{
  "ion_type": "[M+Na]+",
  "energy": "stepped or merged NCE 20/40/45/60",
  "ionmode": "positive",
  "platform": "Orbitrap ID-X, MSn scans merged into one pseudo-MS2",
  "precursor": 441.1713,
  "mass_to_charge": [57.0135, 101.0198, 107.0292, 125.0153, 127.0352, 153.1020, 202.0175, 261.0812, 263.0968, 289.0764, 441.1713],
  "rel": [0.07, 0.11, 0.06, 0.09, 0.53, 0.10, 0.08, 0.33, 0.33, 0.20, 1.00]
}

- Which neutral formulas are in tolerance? C21H24F2N4O3 (+1.0 ppm), C23H30O5S (+1.6 ppm), C11H31ClN10OS2 (+2.0 ppm), C25H32Cl2O (-2.3 ppm); 72 CHNOPSFCl formulas within 5 ppm
- Predicted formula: C21H24F2N4O3
- What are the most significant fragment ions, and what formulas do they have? 263.0968 C12H14F2N2NaO+; 261.0812 C12H12F2N2NaO+; 153.1020 C8H13N2O+; 127.0352 C7H5F2+; 107.0292 C7H4F+
- SMILES: O=C(NCc1noc2c1CCCC2)NC1CCCN(Cc2ccc(F)cc2F)C1=O
